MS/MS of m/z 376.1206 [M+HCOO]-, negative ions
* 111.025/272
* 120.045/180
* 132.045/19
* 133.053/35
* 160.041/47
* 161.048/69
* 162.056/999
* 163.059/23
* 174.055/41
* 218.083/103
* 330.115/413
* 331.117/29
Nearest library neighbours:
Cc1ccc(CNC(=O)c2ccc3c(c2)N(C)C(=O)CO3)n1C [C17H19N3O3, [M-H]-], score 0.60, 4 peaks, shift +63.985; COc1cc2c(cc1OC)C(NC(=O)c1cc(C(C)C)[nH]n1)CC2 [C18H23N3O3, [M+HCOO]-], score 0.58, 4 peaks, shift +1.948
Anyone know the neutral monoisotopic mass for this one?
331.1220
Candidate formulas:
C9H20F2N5O4P (+0.9 ppm), C18H18FNO4 (+1.2 ppm), C15H23Cl2N3O (+1.7 ppm), C9H23FN5O3PS (-5.8 ppm), C16H26ClNS2 (+8.7 ppm); 59 CHNOPSFCl formulas within 10 ppm
What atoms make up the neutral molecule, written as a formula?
C18H18FNO4
Top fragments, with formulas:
330.115 C18H17FNO4-; 218.083 C12H12NO3-; 162.056 C9H8NO2-; 120.045 C7H6NO-; 111.025 C6H4FO-
Structure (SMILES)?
O=C1CCc2ccc(OCC(O)COc3ccc(F)cc3)cc2N1
Instrument:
Bruker timsTOF Pro 2
Collision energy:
stepped 20/40/60 eV
Collision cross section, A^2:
188.4
